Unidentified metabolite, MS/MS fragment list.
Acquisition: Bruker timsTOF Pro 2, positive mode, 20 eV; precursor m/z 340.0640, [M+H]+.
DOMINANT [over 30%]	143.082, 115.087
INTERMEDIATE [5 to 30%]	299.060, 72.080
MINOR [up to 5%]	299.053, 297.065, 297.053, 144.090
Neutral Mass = 339.0582
Precursor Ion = C14H19BrN3O2+
Fragments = 143.082 C6H11N2O2+; 115.087 C5H11N2O+; 72.080 C4H10N+
Formula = C14H18BrN3O2
Rdbe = 7
Groups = amide; urea; benzene ring; aryl bromide
Smiles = CCCC(NC(N)=O)C(=O)N1CCc2c(Br)cccc21
